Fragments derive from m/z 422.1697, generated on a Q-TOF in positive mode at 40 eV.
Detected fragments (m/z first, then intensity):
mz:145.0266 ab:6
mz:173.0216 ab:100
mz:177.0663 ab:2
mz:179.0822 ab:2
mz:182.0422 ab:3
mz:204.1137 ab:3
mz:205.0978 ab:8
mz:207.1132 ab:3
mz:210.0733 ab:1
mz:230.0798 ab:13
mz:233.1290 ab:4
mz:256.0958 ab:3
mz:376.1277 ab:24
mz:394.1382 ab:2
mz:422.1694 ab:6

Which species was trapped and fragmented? [M+H]+. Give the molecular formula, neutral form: C21H22F3N3O3. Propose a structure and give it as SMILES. CCOC(=O)c1ccc(N2CCCN(C(=O)c3ccccc3C(F)(F)F)CC2)nc1.
